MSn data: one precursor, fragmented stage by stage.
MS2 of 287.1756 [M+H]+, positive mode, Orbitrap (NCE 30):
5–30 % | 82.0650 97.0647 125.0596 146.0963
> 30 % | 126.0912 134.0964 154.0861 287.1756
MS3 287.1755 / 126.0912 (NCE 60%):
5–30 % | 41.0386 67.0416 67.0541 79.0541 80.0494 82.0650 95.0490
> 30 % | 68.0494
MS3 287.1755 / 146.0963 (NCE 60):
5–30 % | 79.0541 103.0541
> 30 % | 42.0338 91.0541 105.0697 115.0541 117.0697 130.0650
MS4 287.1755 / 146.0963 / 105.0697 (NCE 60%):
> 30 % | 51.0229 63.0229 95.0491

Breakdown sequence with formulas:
C17H23N2O2+, minus C10H11NO gives C7H12NO+
C17H23N2O2+, minus C7H11NO2 gives C10H12N+, minus C2H3N gives C8H9+
Formula	C17H22N2O2
Smiles	O=C(N1CCc2ccccc2C1)C12CNCC1CCOC2
